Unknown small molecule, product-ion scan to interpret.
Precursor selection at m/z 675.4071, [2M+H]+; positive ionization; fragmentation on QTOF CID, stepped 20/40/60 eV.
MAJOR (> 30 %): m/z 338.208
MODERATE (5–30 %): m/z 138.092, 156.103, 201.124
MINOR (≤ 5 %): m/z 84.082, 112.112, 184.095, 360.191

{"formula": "C17H27N3O4", "smiles": "COC(=O)C1(C)CN(C(=O)NC2CC(=O)N(C3CC3C)C2)CC1C"}
